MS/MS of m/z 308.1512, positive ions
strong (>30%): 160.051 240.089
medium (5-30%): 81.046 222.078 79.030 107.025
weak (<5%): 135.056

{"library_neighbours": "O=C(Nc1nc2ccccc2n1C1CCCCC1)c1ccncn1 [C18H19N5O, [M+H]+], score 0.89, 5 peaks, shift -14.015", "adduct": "[M+H]+", "formula": "C17H17N5O", "rdbe": "12", "smiles": "c1cncc(C(=O)Nc2nc3ccccc3n2C2CCCC2)n1", "instrument": "Bruker timsTOF Pro 2", "collision_energy": "40 eV", "ccs": "169.5"}
